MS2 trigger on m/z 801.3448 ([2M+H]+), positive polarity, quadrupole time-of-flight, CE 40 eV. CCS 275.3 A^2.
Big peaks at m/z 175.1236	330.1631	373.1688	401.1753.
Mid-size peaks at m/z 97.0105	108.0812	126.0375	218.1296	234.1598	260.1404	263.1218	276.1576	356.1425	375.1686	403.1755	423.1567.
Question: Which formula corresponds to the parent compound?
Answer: C19H24N6O2S
Question: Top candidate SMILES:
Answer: CC(=O)N(Cc1ccsc1)C1CC12CCN(C(=O)C1(n3cnnn3)CC1)CC2
